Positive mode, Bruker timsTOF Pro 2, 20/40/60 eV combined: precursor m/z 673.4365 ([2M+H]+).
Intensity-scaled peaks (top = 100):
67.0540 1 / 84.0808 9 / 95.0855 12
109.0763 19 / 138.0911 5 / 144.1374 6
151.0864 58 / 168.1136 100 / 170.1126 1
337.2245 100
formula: C17H28N4O3
fragments: 337.2245 C17H29N4O3+; 168.1136 C8H14N3O+; 151.0864 C8H11N2O+
smiles: COCCC1(CNC(=O)NC2(c3noc(C)n3)CCCC2)CCC1
